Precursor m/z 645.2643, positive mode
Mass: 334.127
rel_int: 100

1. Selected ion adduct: [2M+Na]+
2. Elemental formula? C15H21NO6
3. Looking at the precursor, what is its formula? C30H42N2NaO12+
4. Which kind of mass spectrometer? Bruker timsTOF Pro 2
5. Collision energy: 20 eV
6. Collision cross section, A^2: 235.3
